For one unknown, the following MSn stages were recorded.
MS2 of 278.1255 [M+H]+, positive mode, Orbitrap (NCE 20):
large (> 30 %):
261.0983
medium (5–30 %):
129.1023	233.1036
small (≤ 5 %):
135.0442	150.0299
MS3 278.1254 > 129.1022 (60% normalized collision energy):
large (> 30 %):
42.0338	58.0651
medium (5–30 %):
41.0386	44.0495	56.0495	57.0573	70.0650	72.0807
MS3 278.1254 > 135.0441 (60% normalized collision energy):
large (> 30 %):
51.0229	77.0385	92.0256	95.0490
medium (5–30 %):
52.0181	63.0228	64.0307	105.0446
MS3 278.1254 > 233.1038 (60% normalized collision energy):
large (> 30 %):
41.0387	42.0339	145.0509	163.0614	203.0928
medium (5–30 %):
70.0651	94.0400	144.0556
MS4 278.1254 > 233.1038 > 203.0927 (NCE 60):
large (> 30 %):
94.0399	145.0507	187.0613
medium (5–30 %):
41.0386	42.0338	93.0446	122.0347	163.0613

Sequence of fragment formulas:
C12H16N5O3+ -(C6H3N3O2)-> C6H13N2O+
C12H16N5O3+ -(CH3NO)-> C11H13N4O2+ -(CH2O)-> C10H11N4O+
FORMULA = C12H15N5O3
SMILES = N1(C(=O)c2nccnc2C(N)=O)CC(=O)N(C)C(C)C1
